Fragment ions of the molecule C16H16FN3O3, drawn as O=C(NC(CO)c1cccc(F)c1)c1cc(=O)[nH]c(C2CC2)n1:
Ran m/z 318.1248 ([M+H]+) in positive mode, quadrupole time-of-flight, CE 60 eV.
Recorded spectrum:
- s (>30%): 121.0448 101.0386 91.0542 68.0489
- m (5-30%): 135.0556 129.0451 109.0449 97.0448 95.0293 75.0224
- w (<5%): 83.0285 74.0146 68.0125 65.0382
